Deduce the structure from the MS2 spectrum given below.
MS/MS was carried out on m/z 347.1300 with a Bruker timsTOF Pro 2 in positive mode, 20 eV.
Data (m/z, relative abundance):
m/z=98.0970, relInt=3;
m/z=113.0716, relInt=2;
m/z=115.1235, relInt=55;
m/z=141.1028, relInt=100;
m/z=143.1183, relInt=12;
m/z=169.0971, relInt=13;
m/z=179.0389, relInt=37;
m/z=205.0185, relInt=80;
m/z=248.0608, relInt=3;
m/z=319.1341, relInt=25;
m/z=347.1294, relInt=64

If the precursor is [M+H]+, then M = 347.1300 - 1.0073 = 346.1227 Da.
81 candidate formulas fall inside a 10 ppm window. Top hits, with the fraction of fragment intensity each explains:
C10H21F2N4O5P +2.8 ppm, 100%
C16H24Cl2N2O2 +3.6 ppm, 100%
C15H24ClN2O3P +4.1 ppm, 100%
C9H17F3N6O5 +4.3 ppm, 100%
C15H18N6O2S +4.4 ppm, 100%
C15H18N6O2S and C16H24Cl2N2O2 explain the fragments about equally well. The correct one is C15H18N6O2S (+4.4 ppm, RDBE 10).
Key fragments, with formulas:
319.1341 C14H19N6OS+, loss of carbon monoxide (CO)
248.0608 C10H10N5OS+, loss of C5H9NO
205.0185 C8H5N4OS+, loss of C7H14N2O
179.0389 C7H7N4S+, loss of C8H12N2O2
169.0971 C8H13N2O2+, loss of C7H6N4S
143.1183 C7H15N2O+, loss of C8H4N4OS
141.1028 C7H13N2O+, loss of C8H6N4OS
115.1235 C6H15N2+, loss of C9H4N4O2S
98.0970 C6H12N+, loss of C9H7N5O2S
Bond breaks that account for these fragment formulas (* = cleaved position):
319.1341 *NCCN(C(=O)Nc1nnc(-c2ccccn2)s1)C(*)C(C)C
248.0608 *CCN(*)C(=O)Nc1nnc(-c2ccccn2)s1
205.0185 *C(=O)Nc1nnc(-c2ccccn2)s1
179.0389 *Nc1nnc(-c2ccccn2)s1
The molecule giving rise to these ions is CC(C)C1C(=O)NCCN1C(=O)Nc1nnc(-c2ccccn2)s1 (C15H18N6O2S).
